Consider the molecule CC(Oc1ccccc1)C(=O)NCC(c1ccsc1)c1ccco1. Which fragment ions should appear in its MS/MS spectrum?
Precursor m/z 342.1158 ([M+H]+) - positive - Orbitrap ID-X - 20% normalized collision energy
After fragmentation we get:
'93.0334' '3' (C6H5O+)
'109.0106' '8' (C6H5S+)
'121.0647' '51' (C8H9O+)
'126.0370' '5' (C6H8NS+)
'166.0861' '23' (C9H12NO2+)
'177.0367' '100' (C10H9OS+)
'274.0896' '3' (C15H16NO2S+)
